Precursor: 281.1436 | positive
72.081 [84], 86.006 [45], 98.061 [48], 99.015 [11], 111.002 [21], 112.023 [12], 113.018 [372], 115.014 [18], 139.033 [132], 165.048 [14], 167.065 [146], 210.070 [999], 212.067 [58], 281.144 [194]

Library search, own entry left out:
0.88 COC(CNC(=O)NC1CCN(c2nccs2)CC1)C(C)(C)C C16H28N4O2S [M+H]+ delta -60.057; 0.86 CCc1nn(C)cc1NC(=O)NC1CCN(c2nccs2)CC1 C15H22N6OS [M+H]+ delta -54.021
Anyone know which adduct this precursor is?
[M+H]+
Q: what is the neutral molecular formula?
C13H20N4OS
Moieties:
urea; piperidine; thiazole
Structure, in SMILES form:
CN(C(=O)NC1CCN(c2nccs2)CC1)C1CC1
MS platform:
Bruker timsTOF Pro 2
Collision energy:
20/40/60 eV combined
CCS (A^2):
164.2
